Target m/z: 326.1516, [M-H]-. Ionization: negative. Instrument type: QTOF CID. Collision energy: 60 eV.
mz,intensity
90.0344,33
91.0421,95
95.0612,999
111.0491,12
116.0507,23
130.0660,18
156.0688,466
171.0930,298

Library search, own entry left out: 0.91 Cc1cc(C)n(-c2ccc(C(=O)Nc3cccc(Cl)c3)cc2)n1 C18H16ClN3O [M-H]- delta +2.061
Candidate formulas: C13H24F3N3OS (-1.0 ppm), C12H27Cl2N5O (-1.2 ppm), C18H21N3O3 (+1.8 ppm), C15H28ClF2NS (-3.1 ppm), C9H26N7O2PS (-5.4 ppm); 36 CHNOPSFCl formulas within 10 ppm
Give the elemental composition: C18H21N3O3
Major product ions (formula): 171.0930 C11H11N2-; 95.0612 C5H7N2-; 90.0344 C6H4N-
Substructures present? carboxylic acid, amide, benzene ring, pyrazole
Can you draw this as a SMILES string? Cc1cc(C)n(-c2ccc(C(=O)NC3CCC(C(=O)O)C3)cc2)n1
